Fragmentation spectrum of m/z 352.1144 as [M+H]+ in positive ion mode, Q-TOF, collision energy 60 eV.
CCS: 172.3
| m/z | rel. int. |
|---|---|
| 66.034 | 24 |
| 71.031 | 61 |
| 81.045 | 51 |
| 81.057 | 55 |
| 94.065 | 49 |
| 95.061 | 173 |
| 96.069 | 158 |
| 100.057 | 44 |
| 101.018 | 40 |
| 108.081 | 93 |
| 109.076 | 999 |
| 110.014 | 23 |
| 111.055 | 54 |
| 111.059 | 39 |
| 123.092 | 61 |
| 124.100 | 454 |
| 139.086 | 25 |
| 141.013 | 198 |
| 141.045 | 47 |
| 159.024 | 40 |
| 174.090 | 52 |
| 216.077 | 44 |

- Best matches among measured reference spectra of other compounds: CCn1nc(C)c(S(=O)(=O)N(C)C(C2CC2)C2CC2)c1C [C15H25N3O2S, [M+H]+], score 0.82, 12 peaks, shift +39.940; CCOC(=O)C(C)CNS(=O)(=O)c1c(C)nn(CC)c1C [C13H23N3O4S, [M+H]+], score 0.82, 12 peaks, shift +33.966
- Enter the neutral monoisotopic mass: 351.1064
- What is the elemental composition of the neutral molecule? C13H19F2N3O4S
- Fragment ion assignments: 124.100 C7H12N2+; 123.092 C7H11N2+; 109.076 C6H9N2+; 96.069 C5H8N2+; 95.061 C5H7N2+
- Report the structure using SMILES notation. CCn1nc(C)c(S(=O)(=O)N2CCC(C(=O)O)C(F)(F)C2)c1C
